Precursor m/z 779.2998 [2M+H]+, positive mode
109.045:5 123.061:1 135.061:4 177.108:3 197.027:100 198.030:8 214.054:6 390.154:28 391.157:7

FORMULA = C21H24FNO3S
PRECURSOR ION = C42H49F2N2O6S2+
FRAGMENTS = 390.154 C21H25FNO3S+, 214.054 C9H12NO3S+, 197.027 C9H9O3S+, 135.061 C9H8F+, 109.045 C7H6F+
DIAGNOSTIC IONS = 109.045 = fluorobenzyl
GROUPS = amide, sulfone, benzene ring, pyrrolidine, aryl fluoride
SMILES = Cc1ccc(S(C)(=O)=O)cc1C(=O)N1CCCC1(C)Cc1ccccc1F
INSTRUMENT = Bruker timsTOF Pro 2
COLLISION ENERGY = 60 eV
CCS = 261.4
